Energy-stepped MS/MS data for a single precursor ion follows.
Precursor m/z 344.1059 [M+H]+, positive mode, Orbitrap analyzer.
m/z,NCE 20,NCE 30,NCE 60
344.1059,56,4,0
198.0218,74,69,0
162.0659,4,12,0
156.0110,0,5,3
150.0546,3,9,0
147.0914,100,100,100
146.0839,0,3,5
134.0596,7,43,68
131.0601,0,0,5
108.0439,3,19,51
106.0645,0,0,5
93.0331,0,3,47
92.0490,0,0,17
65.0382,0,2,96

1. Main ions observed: 198.0218 C8H8NO3S+, 147.0914 C9H11N2+, 134.0596 C8H8NO+, 92.0490 C6H6N+
2. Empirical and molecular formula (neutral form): C17H17N3O3S
3. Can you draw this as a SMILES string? c1c(C)c(C)cc2ncn(S(=O)(=O)c3ccc(NC(C)=O)cc3)c12
